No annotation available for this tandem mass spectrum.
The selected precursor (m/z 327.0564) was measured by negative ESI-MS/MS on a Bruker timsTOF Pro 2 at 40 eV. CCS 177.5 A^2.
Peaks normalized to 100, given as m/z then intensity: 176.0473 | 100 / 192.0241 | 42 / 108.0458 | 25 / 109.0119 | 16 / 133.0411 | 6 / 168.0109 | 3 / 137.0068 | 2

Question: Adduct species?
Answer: [M-H]-
Question: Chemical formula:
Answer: C15H12N4O3S
Question: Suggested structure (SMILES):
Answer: Cc1cc(=O)c(C(=O)Nc2nnc(C=Cc3ccco3)s2)c[nH]1
